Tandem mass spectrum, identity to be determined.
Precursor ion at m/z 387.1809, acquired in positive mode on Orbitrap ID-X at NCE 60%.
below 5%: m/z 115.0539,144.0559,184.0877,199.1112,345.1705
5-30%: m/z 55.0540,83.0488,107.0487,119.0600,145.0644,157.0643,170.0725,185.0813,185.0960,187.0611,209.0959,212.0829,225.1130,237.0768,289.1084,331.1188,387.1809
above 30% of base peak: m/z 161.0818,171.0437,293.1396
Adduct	[M+H]+
Formula	C23H22N4O2
Rdbe	15
Smiles	CC1(C)CC(=O)C2=C(C1)Nc1nc(-c3ccccc3)nn1C2c1cccc(O)c1
